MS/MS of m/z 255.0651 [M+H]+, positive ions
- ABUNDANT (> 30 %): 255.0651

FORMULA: C15H10O4
INSTRUMENT: Orbitrap ID-X
COLLISION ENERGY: 20% (normalized)
